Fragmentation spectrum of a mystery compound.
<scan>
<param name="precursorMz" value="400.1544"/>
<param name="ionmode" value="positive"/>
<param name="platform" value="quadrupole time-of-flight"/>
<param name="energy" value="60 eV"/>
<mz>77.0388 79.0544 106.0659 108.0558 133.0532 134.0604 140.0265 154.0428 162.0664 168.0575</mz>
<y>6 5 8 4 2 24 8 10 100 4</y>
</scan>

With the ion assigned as [M+H]+, the free molecule has mass 400.1544 - 1.0073 = 399.1471.
Formula: C20H22ClN5O2, +2.3 ppm, RDBE 12 (one of 116 candidates at 10 ppm).
Candidate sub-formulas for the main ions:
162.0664 C8H8N3O+, loss of C12H15ClN2O
154.0428 C8H9ClN+, loss of C12H14N4O2
140.0265 C7H7ClN+, loss of C13H16N4O2
108.0558 C5H6N3+, loss of C15H17ClN2O2
106.0659 C7H8N+, loss of C13H15ClN4O2
79.0544 C6H7+, loss of C14H16ClN5O2
77.0388 C6H5+, loss of C14H18ClN5O2; phenyl
Annotation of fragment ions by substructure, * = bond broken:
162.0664 *Cc1c(C)[nH]c2ccnn2c1=O
79.0544 *c1ccccc1*
77.0388 *c1ccccc1*
It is 6-{2-[4-(2-chlorophenyl)-1,4-diazepan-1-yl]-2-oxoethyl}-5-methyl-4H,7H-pyrazolo[1,5-a]pyrimidin-7-one, C20H22ClN5O2; SMILES string Cc1[nH]c2ccnn2c(=O)c1CC(=O)N1CCCN(c2ccccc2Cl)CC1.
